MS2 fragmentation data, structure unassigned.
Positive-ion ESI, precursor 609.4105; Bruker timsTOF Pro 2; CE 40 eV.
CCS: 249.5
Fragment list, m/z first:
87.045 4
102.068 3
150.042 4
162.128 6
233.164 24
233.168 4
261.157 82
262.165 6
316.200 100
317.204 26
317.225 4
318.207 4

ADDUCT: [2M+Na]+
NEUTRAL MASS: 293.2103
PRECURSOR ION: C32H54N6NaO4+
FRAGMENTS: 316.200 C16H27N3NaO2+
FORMULA: C16H27N3O2
SMILES: CCc1noc(C)c1NC(=O)N(C)C(C)C1CCCCC1
